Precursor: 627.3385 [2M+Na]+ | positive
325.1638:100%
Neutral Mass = 302.1743
Formula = C16H22N4O2
Fragments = 325.1638 C16H22N4NaO2+
Instrument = Bruker timsTOF Pro 2
Collision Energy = 20 eV
Ccs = 241.5
